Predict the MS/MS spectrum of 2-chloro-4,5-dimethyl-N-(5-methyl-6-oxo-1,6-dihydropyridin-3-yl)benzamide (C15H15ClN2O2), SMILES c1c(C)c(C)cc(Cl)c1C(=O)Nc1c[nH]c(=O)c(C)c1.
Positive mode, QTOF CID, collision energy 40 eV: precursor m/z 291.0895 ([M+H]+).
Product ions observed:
103.055 = 8, 108.045 = 6, 126.056 = 7, 133.041 = 5, 139.032 = 22, 151.051 = 7,
166.043 = 28, 167.027 = 100, 218.074 = 2, 273.080 = 36, 291.090 = 14
Ion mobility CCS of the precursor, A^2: 172.2
